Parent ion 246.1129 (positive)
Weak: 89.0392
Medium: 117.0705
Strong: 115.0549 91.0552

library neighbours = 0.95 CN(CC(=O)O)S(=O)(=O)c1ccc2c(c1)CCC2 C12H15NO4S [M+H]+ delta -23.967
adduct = [M+H]+
candidate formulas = C7H15N7OS (-1.0 ppm), C14H15NO3 (+1.8 ppm), C8H16N5O2P (+6.0 ppm), C9H15F4NO2 (+7.1 ppm); 12 CHNOPSFCl formulas within 10 ppm
formula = C14H15NO3
smiles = O=C(O)C1CC1C(=O)NCC1Cc2ccccc21
instrument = Bruker timsTOF Pro 2
collision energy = 60 eV
ccs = 157.1
